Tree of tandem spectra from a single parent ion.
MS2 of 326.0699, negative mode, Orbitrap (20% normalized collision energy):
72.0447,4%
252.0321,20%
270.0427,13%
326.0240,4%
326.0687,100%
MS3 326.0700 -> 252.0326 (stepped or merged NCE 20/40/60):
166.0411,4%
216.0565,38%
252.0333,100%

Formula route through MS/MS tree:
C17H13ClN3O2- -(C3H6O2)-> C14H7ClN3-
Give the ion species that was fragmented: [M-H]-
Molecular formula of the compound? C17H14ClN3O2
Inferred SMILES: CCC(=O)Nc1ccccc1-c1nc2cc(Cl)ccc2[nH]c1=O
